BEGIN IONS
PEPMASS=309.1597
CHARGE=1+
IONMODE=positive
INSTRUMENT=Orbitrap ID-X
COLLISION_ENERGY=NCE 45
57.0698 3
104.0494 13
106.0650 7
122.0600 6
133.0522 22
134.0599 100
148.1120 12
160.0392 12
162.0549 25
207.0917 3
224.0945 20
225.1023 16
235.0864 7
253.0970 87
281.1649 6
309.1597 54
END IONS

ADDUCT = [M+H]+
NEUTRAL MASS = 308.1525
PRECURSOR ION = C19H21N2O2+
FRAGMENTS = 253.0970 C15H13N2O2+, 225.1023 C14H13N2O+, 224.0945 C14H12N2O+, 162.0549 C9H8NO2+, 148.1120 C10H14N+, 134.0599 C8H8NO+, 133.0522 C8H7NO+, 104.0494 C7H6N+
NEUTRAL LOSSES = C4H8 (butene) to 253.0970
FORMULA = C19H20N2O2
RDBE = 11
GROUPS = amide, benzene ring, pyridine, furan
SMILES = c12cc(C(=O)N(CCCC)c3ccccc3)oc1ccc(C)n2
